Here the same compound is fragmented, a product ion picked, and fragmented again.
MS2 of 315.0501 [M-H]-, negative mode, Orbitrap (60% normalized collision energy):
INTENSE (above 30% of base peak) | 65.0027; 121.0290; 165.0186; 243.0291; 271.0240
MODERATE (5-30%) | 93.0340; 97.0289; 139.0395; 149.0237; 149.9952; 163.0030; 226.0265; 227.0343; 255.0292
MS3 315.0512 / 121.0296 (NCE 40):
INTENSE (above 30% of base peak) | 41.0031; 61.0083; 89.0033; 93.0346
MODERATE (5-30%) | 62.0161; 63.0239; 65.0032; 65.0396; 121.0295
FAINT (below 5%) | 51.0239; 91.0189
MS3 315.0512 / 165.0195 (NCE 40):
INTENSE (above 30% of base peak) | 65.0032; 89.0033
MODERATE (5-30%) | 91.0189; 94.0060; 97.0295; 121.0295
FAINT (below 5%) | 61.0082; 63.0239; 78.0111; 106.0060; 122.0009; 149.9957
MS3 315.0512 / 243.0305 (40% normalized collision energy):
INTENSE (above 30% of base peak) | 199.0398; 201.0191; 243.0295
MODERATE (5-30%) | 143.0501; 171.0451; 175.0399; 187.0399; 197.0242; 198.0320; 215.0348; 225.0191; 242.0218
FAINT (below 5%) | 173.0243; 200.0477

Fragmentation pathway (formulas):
C16H11O7-, minus C8H6O3 gives C8H5O4-
So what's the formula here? C16H12O7
Is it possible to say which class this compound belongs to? Flavonoids
Putative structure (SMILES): COc1cc(O)cc2oc(-c3ccc(O)c(O)c3)c(O)c(=O)c12
Identify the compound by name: Azaleatin
